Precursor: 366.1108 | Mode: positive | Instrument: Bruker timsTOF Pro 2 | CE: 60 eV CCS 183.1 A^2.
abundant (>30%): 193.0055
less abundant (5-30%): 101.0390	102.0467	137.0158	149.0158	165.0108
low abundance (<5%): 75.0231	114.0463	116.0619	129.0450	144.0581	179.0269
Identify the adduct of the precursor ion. [M+H]+. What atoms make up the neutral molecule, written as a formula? C18H20ClNO5. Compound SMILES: Cc1c(C(=O)N(CCC(=O)O)C2CCOCC2)oc2ccc(Cl)cc12. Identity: 3-[1-(5-chloro-3-methyl-1-benzofuran-2-yl)-N-(oxan-4-yl)formamido]propanoic acid.
